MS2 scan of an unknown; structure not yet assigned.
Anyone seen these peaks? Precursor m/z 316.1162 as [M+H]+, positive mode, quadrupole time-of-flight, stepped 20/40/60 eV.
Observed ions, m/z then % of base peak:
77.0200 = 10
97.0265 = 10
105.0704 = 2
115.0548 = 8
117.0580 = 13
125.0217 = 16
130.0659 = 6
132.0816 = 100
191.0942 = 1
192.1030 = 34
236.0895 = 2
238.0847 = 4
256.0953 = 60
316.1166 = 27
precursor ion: C15H17F3NO3+
fragments: 256.0953 C13H13F3NO+, 125.0217 C4H4F3O+, 117.0580 C5H8FNO+
formula: C15H16F3NO3
rdbe: 7
groups: ester; amide; methoxy; benzene ring; trifluoromethyl
smiles: COC(=O)C1CCN(C(=O)CCC(F)(F)F)c2ccccc21
